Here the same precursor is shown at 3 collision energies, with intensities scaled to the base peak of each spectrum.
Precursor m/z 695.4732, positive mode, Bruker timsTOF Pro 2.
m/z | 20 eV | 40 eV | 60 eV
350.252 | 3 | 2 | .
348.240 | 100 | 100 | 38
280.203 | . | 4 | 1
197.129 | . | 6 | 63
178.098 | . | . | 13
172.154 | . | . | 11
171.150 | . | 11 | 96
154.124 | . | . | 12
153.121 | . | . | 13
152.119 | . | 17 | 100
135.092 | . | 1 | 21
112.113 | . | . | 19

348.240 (C18H30N5O2+) is most intense at low collision energy but is overtaken by 152.119 (C8H14N3+) at high collision energy.
1. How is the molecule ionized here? [2M+H]+
2. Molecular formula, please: C18H29N5O2
3. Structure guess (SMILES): CC(=O)N1CCC(CCNC(=O)N2CCCCC2c2cn[nH]c2)CC1
